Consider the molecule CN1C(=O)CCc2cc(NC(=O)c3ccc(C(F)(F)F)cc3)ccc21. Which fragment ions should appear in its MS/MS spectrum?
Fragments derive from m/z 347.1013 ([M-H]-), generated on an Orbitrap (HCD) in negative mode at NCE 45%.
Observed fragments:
mz | height % | annotation
41.998 | 6 | CNO-
144.045 | 7 | C9H6NO-
145.026 | 100 | C7H4F3-
173.071 | 7 | C10H9N2O-
189.016 | 6 | 
201.066 | 61 | C11H9N2O2-
332.077 | 6 | C17H11F3N2O2-
347.100 | 46 | C18H14F3N2O2-
